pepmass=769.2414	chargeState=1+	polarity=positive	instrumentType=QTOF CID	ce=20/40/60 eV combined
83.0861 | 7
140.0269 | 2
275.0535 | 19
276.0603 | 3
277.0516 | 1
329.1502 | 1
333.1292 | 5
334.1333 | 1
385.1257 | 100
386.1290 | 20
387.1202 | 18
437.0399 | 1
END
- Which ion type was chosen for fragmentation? [2M+H]+
- What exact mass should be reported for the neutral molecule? 384.1177
- Molecular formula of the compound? C17H24N2O4S2
- Assign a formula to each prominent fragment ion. 83.0861 C6H11+
- What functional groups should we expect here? amide, sulfone, pyrrolidine, thiophene
- Assigned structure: CS(=O)(=O)c1cc(C(=O)NC2CCN(C(=O)C3CCCCC3)C2)cs1
